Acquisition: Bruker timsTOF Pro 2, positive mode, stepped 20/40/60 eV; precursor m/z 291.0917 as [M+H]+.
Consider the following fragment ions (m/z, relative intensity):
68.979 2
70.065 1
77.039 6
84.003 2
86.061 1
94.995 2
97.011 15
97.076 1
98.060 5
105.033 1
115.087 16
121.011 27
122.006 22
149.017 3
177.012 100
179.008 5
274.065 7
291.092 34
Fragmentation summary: 274.065 C13H12N3O2S+, 177.012 C8H5N2OS+, 115.087 C5H11N2O+, 98.060 C5H8NO+
What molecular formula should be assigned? C13H14N4O2S
Which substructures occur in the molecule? amide, pyrrolidine, thiophene, pyrazole
Q: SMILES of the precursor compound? NC(=O)C1CCN(C(=O)c2cc(-c3cccs3)[nH]n2)C1
